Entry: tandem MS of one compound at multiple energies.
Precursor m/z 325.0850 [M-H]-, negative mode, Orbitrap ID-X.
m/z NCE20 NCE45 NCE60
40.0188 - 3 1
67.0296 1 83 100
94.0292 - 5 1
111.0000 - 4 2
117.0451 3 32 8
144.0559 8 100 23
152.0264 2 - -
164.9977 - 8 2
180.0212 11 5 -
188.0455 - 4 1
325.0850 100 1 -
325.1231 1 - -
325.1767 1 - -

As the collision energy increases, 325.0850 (C17H14ClN4O-) gives way to 67.0296 (C3H3N2-) as the dominant ion.
Give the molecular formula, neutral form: C17H15ClN4O. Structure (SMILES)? CC(NC(=O)c1ccc(-n2cccn2)nc1)c1ccc(Cl)cc1.
